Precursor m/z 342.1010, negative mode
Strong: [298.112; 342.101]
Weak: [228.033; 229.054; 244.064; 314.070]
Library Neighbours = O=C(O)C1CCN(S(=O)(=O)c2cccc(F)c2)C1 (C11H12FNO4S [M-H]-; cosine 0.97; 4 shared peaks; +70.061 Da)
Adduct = [M-H]-
Formula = C15H21NO6S
Precursor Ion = C15H20NO6S-
Fragments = 298.112 C14H20NO4S-, 228.033 C9H10NO4S-
Smiles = CCOc1ccc(S(=O)(=O)N2CCC(C(=O)O)C2)cc1OCC
Instrument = Bruker timsTOF Pro 2
Collision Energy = 20 eV
Ccs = 176.1
